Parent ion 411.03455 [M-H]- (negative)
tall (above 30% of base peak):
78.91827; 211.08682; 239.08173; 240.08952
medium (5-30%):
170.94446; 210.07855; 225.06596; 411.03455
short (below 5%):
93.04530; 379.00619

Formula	C20H17BrN2O3
Diagnostic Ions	78.91827 = bromide
Smiles	COc1ccc(C(=O)Nc2cccnc2)cc1COc1ccccc1Br
Name	3-[(2-bromophenoxy)methyl]-4-methoxy-N-(3-pyridinyl)benzamide
Instrument	Orbitrap ID-X
Collision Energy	30% (normalized)
